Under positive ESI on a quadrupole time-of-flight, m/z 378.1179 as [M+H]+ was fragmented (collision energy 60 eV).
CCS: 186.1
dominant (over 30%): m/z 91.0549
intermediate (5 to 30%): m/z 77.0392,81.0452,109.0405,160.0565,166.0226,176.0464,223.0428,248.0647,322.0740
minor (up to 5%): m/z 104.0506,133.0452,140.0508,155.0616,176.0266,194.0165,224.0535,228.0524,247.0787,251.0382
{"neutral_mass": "377.1100", "fragments": "322.0740 C16H9FN5O2+, 223.0428 C9H5F2N4O+, 81.0452 C4H5N2+", "formula": "C17H14F3N5O2", "groups": "amide; methoxy; benzene ring; pyrazole; trifluoromethyl", "smiles": "COc1ccc(-n2ncc(C(=O)Nc3cccc(C)c3)c2C(F)(F)F)nn1"}
